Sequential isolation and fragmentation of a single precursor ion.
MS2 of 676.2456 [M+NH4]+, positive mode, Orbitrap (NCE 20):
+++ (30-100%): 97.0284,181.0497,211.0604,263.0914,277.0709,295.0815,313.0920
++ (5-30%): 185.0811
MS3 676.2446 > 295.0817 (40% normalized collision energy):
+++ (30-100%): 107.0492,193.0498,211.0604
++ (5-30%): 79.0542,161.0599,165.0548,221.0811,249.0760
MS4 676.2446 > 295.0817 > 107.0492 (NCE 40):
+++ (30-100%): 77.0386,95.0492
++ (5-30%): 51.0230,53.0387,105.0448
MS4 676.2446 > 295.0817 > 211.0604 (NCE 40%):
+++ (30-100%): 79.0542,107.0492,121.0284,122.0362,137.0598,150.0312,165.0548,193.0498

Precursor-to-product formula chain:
C29H42NO17+ -(C15H27NO10)-> C14H15O7+ -(C7H8O6)-> C7H7O+
C29H42NO17+ -(C15H27NO10)-> C14H15O7+ -(C4H4O2)-> C10H11O5+
State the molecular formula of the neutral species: C29H38O17. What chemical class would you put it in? Phenylpropanoids and polyketides > Tannins > Hydrolyzable tannins. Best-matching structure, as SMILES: c1(OC2OC(COC3OCC(O)(COC(=O)c4cc(OC)c(O)c(OC)c4)C3O)C(O)C(O)C2O)c(OC)cc(CO)cc1OC.
